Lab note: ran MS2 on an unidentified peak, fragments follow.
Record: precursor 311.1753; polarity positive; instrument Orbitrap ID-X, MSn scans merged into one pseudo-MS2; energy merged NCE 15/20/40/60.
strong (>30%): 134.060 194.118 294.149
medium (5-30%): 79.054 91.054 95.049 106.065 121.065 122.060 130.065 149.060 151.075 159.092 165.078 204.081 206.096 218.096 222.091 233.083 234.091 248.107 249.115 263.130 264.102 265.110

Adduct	[M+H]+
Formula	C19H22N2O2
Smiles	O(C)c1cc(C(CN)c2c[nH]c3ccccc23)ccc1OCC
